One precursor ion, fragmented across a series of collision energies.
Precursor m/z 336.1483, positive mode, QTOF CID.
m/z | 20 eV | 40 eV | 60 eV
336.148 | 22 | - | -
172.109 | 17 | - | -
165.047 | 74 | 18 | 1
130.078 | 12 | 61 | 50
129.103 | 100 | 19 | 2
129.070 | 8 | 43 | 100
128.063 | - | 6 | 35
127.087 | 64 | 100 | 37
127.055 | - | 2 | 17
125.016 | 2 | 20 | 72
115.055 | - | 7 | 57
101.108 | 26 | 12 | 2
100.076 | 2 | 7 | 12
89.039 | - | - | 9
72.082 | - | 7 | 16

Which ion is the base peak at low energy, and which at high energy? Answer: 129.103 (C6H13N2O+) and 129.070 (C10H9+), respectively.
ADDUCT: [M+H]+
FORMULA: C17H22ClN3O2
SMILES: C1C(=O)N(CC)CCN1C(=O)NC1CC(c2ccc(Cl)cc2)C1
